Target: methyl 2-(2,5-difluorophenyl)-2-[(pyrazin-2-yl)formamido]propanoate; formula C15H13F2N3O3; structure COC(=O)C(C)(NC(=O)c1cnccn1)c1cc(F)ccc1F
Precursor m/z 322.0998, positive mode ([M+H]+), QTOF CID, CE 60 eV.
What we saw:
  79.0304   45
  80.0388   4
  81.0460   5
  94.0540   3
  95.0620   3
  98.0160   2
  99.0242   19
  103.0554   3
  107.0256   3
  109.0460   11
  119.0302   88
  127.0364   8
  139.0366   100
  141.0156   24
  147.0360   23
  151.0353   2
  156.0623   9
  171.0624   15
Collision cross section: 166.3
